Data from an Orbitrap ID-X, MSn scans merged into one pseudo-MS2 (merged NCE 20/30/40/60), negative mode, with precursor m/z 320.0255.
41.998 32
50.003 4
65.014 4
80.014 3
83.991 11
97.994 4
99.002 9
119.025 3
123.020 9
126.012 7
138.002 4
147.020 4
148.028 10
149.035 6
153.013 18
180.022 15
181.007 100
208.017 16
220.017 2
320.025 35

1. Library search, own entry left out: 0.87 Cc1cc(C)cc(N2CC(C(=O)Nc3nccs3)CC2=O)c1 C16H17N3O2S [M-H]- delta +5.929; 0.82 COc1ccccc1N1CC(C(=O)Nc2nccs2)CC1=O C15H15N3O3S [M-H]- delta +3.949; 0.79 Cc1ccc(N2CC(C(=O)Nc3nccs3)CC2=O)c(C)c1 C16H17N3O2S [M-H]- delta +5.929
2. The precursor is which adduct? [M-H]-
3. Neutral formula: C14H12ClN3O2S
4. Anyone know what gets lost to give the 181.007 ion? C7H6ClN
5. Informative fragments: 41.998 = cyanate
6. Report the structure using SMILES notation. O=C(Nc1nccs1)C1CC(=O)N(c2cccc(Cl)c2)C1
7. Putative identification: 1-(3-chlorophenyl)-5-oxo-N-(1,3-thiazol-2-yl)-3-pyrrolidinecarboxamide
